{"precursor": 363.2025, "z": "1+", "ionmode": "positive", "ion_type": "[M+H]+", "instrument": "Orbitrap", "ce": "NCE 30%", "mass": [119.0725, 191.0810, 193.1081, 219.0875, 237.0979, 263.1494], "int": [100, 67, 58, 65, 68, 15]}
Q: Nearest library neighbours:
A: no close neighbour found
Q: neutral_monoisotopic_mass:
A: 362.1954
Q: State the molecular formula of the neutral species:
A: C18H26N4O4
Q: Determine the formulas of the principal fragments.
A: 237.0979 C10H13N4O3+; 219.0875 C10H11N4O2+; 191.0810 C10H11N2O2+
